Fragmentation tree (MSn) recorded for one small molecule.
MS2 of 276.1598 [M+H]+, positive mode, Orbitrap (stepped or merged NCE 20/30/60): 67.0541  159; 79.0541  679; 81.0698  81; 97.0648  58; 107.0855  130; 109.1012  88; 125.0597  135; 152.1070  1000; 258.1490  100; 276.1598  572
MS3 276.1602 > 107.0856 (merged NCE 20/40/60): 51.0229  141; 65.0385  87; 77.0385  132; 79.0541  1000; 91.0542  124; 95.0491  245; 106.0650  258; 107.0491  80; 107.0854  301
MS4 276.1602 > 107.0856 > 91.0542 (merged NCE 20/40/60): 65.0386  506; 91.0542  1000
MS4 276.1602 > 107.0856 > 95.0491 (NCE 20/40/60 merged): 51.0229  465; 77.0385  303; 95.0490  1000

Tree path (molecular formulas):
C16H22NO3+ -(C8H11NO3)-> C8H11+ -(CH4)-> C7H7+
Formula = C16H21NO3
Smiles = C1(C(=O)NC2C=CCC(C(=O)O)C2)CC2C=CC1CC2
